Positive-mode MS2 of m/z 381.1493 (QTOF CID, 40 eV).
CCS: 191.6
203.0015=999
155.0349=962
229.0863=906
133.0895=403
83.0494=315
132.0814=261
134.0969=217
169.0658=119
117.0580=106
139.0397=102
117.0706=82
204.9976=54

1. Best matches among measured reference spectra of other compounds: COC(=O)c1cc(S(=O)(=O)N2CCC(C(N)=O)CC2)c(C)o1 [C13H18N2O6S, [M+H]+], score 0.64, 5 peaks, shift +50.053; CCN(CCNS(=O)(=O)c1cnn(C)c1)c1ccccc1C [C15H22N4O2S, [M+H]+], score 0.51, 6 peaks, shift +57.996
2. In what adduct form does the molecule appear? [M+H]+
3. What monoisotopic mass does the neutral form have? 380.1406
4. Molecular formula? C18H24N2O5S
5. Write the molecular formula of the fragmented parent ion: C18H25N2O5S+
6. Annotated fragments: 203.0015 C7H7O5S+, 139.0397 C7H7O3+, 134.0969 C9H12N+, 133.0895 C9H11N+, 132.0814 C9H10N+, 117.0706 C9H9+, 117.0580 C8H7N+, 83.0494 C5H7O+
7. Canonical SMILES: COC(=O)c1cc(S(=O)(=O)NC(C)C(c2ccccc2)N(C)C)c(C)o1
